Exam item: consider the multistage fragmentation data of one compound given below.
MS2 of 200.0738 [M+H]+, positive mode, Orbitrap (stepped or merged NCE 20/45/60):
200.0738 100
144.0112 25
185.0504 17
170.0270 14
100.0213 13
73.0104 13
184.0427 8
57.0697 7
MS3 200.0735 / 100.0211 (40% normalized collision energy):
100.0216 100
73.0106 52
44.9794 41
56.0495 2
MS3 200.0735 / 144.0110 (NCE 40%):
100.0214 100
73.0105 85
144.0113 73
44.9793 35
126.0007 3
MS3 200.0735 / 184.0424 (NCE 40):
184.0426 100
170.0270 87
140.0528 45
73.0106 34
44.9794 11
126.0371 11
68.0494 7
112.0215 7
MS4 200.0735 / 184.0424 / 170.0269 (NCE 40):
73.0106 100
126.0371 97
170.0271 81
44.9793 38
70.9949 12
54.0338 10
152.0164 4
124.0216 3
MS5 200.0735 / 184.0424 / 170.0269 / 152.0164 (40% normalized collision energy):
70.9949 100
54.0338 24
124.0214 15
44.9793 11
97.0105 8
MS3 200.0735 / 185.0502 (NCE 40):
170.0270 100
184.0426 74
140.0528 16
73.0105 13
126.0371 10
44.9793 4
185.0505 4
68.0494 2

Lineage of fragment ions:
C9H14NO2S+, minus C5H8O2 gives C4H6NS+
C9H14NO2S+, minus C4H8 gives C5H6NO2S+
C9H14NO2S+, minus CH4 gives C8H10NO2S+, minus CH2 gives C7H8NO2S+, minus H2O gives C7H6NOS+
C9H14NO2S+, minus CH3 gives C8H11NO2S+
{"formula": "C9H13NO2S", "smiles": "Cc1nc(C(C)(C)C)sc1C(=O)O"}
